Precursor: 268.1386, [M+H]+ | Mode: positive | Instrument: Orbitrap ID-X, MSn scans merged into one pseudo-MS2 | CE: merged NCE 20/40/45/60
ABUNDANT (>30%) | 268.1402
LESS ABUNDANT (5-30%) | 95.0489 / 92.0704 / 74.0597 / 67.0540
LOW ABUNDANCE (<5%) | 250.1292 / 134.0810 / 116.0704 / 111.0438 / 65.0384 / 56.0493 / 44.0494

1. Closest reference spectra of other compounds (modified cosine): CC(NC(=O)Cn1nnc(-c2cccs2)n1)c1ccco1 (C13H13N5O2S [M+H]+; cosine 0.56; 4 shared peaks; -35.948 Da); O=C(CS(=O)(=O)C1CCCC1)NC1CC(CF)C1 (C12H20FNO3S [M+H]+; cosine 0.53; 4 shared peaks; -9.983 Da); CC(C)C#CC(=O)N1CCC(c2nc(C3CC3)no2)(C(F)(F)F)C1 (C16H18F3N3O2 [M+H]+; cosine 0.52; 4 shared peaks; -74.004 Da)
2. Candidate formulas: C11H20ClF2N3 (-0.2 ppm), C10H21NO7 (-1.8 ppm), C9H16F3N5O (+2.4 ppm), C11H22FNO3S (+3.3 ppm)
3. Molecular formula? C10H21NO7
4. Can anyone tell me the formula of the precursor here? C10H22NO7+
5. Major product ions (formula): 250.1292 C10H20NO6+, 116.0704 C5H10NO2+, 111.0438 C6H7O2+, 92.0704 C3H10NO2+, 74.0597 C3H8NO+
6. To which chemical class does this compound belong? Organic oxygen compounds > Organooxygen compounds > Alcohols and polyols
7. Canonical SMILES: OCC(CO)NC1CC(O)(CO)C(O)C(O)C1O
8. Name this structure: voglibose
